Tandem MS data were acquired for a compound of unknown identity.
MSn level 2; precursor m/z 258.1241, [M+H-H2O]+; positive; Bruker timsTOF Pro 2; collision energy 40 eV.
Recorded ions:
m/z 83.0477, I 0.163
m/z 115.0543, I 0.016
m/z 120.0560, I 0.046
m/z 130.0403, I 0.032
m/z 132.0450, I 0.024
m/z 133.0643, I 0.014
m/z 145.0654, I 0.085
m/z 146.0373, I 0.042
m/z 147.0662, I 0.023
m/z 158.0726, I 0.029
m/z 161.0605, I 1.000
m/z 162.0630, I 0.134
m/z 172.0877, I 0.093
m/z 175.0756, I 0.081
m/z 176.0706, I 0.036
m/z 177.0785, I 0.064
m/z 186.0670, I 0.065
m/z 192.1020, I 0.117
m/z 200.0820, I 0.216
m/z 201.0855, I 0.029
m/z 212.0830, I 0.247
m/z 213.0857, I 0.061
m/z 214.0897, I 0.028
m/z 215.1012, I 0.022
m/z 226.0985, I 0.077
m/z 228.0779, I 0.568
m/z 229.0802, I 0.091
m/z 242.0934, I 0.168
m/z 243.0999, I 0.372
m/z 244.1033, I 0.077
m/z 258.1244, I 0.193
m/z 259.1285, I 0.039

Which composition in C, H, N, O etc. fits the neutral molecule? C14H17N3O3. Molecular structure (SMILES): COc1cc(CCC(=O)Nc2cc[nH]n2)cc(OC)c1. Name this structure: 3-(3,5-dimethoxyphenyl)-N-(1H-pyrazol-3-yl)propanamide.
